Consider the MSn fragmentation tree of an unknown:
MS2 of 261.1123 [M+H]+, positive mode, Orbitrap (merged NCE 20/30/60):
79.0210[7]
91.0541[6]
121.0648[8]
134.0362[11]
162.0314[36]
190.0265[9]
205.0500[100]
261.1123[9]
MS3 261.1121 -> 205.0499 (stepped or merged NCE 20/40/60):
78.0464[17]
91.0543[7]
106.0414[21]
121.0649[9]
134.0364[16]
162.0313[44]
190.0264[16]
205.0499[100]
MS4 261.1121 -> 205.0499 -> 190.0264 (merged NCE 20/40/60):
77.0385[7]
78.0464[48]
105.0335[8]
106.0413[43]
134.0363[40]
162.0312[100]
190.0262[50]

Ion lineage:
C15H17O4+ -(C4H8)-> C11H9O4+ -(CH3)-> C10H6O4+
FORMULA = C15H16O4
NP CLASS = Shikimates and Phenylpropanoids; Coumarins
SMILES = COc1cc2ccc(=O)oc2c(CC=C(C)C)c1O
NAME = Cedrelopsin
